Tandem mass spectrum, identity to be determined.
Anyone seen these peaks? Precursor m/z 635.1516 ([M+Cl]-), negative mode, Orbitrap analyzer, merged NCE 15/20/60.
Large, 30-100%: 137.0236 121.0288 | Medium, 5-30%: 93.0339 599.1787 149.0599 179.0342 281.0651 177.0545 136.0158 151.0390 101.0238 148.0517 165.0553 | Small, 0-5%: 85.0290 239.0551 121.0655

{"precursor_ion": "C30H32ClO13-", "fragments": "179.0342 C9H7O4-; 149.0599 C9H9O2-; 137.0236 C7H5O3-; 121.0288 C7H5O2-; 93.0339 C6H5O-", "formula": "C30H32O13", "np_class": "Terpenoids / Monoterpenoids / Pinane monoterpenoids", "groups": "ester, phenol, alcohol, glycoside, benzene ring", "smiles": "CC12CC3(O)OC(O1)C1(COC(=O)c4ccccc4)C3CC21OC1OC(COC(=O)c2ccc(O)cc2)C(O)C(O)C1O", "name": "mudanpioside C"}
